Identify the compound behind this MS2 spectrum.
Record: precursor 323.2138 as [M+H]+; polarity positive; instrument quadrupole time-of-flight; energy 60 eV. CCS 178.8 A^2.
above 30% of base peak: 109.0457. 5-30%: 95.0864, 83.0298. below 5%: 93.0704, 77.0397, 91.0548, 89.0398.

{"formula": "C18H27FN2O2", "name": "3-[4-(3-fluorophenyl)butan-2-yl]-1-[(1s,4s)-4-(hydroxymethyl)cyclohexyl]urea", "smiles": "CC(CCc1cccc(F)c1)NC(=O)NC1CCC(CO)CC1"}
